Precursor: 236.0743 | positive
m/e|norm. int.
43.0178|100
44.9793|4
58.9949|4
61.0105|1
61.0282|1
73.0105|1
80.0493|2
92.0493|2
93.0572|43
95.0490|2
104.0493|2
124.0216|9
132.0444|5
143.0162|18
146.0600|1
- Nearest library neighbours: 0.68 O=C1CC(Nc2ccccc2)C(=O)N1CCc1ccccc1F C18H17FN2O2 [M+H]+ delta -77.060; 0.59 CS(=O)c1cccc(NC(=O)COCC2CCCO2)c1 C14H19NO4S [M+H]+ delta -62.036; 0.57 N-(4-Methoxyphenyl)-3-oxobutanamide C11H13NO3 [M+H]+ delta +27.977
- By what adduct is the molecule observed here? [M+H]+
- Give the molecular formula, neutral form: C12H13NO2S
- Main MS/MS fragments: 143.0162 C6H7O2S+, 132.0444 C8H6NO+, 124.0216 C6H6NS+, 93.0572 C6H7N+, 58.9949 C2H3S+, 44.9793 CHS+, 43.0178 C2H3O+
- Name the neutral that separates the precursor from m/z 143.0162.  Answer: C6H7N
- Which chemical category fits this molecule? Anilides
- Output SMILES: CC1=C(C(=O)Nc2ccccc2)SCCO1
- Name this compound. Carboxin
- Instrument: Orbitrap ID-X
- Energy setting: NCE 60%
